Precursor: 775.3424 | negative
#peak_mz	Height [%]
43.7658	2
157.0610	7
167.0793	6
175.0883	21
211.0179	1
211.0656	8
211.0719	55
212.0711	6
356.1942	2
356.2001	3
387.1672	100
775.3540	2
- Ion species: [2M-H]-
- Formula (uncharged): C19H24N4O5
- Annotated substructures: carboxylic acid, amide, lactam, benzene ring, piperazine, imidazole
- Annotated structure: C(=O)(O)CC1C(=O)NCCN1C(=O)CCn1c(=O)n(CCC)c2ccccc21
- Which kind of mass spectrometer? Bruker timsTOF Pro 2
- Collision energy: stepped 20/40/60 eV
- Collision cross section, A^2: 259.7
